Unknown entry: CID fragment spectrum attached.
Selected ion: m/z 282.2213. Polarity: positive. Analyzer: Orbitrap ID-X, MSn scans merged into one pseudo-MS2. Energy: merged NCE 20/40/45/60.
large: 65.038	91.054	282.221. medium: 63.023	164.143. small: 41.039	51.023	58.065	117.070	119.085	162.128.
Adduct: [M+H]+
Neutral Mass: 281.2143
Precursor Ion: C20H28N+
Fragments: 164.143 C11H18N+; 91.054 C7H7+; 65.038 C5H5+; 51.023 C4H3+
Diagnostic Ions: 91.054 = benzyl/tropylium
Formula: C20H27N
Rdbe: 8
Class: Benzene and substituted derivatives / Phenylpropylamines
Groups: tertiary amine, benzene ring
Name: Alverine
Smiles: CCN(CCCc1ccccc1)CCCc1ccccc1
